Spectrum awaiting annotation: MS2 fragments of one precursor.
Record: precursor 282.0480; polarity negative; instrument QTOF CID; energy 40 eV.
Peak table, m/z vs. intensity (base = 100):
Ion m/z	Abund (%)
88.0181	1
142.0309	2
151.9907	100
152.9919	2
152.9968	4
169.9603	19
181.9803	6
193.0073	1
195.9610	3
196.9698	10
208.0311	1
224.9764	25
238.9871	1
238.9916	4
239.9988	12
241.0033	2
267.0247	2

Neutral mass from [M-H]-: 282.0480 + 1.0073 = 283.0553 Da.
formula_candidates=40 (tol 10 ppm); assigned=C12H14ClN3OS; error=+2.4 ppm; rdbe=7
Product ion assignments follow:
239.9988 C9H7ClN3OS-, loss of propene (C3H6)
238.9916 C9H6ClN3OS-, loss of C3H7
224.9764 C8H4ClN3OS-, loss of C4H9
Putative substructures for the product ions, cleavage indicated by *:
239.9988 *Sc1nc(-c2cc(Cl)ccc2OC)n[nH]1
238.9916 *Sc1nc(-c2cc(Cl)ccc2OC)n[nH]1
224.9764 *Oc1ccc(Cl)cc1-c1n[nH]c(S*)n1
Candidate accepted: CCCSc1nc(-c2cc(Cl)ccc2OC)n[nH]1, C12H14ClN3OS.
